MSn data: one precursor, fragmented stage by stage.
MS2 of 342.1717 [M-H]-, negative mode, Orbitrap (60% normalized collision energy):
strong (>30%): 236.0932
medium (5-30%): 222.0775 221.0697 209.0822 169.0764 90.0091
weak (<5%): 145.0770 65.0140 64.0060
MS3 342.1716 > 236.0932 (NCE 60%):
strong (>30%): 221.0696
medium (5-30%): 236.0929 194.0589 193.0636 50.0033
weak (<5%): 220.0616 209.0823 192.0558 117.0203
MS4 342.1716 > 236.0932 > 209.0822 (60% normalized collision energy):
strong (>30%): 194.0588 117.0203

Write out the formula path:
C21H20N5- -(C8H10)-> C13H10N5- -(CHN)-> C12H9N4-
FORMULA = C21H21N5
SMILES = CCc1ccc(Nc2ncnc3c2cnn3Cc2ccc(C)cc2)cc1
